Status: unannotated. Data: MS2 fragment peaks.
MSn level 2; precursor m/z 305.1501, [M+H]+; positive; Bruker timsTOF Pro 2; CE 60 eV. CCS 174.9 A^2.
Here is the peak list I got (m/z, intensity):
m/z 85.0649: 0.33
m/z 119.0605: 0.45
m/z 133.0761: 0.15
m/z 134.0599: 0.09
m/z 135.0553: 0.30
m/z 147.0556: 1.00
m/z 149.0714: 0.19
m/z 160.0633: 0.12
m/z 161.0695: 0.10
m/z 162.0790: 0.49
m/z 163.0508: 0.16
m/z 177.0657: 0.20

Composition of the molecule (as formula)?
C16H20N2O4
Which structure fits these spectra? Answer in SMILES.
COc1ccc(Cc2noc(C3OCCC3C)n2)cc1OC
